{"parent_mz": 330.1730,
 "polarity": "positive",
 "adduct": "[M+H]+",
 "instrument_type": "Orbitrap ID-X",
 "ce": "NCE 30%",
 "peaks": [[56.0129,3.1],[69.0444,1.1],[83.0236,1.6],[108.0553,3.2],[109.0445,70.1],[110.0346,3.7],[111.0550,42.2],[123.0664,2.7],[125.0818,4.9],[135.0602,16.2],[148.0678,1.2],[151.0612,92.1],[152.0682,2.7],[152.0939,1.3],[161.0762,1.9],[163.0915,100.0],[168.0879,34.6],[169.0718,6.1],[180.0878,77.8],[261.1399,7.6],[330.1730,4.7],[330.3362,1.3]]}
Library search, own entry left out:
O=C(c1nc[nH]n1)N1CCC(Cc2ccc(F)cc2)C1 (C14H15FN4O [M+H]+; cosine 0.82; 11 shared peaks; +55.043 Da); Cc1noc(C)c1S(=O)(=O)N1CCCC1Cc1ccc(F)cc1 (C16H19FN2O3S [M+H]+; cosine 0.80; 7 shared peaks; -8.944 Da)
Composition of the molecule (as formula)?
C17H20FN5O
Identify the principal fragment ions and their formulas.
261.1399 C15H18FN2O+; 180.0878 C7H10N5O+; 168.0879 C6H10N5O+; 163.0915 C11H12F+; 151.0612 C6H7N4O+; 135.0602 C9H8F+; 111.0550 C5H7N2O+; 109.0445 C7H6F+
Diagnostic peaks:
109.0445 = fluorobenzyl
RDBE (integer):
10
Structure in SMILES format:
O=C(NCC1(Cc2ccc(F)cc2)CC1)N1CCn2ncnc2C1
